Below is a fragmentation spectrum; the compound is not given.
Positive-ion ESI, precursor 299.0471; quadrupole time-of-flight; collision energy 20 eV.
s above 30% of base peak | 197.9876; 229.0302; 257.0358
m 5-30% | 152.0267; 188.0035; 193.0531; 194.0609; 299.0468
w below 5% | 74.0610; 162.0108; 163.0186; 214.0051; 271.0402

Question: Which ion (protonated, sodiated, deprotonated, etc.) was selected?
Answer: [M+H]+
Question: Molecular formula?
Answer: C12H12Cl2N4O
Question: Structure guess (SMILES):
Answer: CC(=O)N(C)Cc1cn(-c2cccc(Cl)c2Cl)nn1
Question: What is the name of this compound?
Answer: N-{[1-(2,3-dichlorophenyl)-1H-1,2,3-triazol-4-yl]methyl}-N-methylacetamide
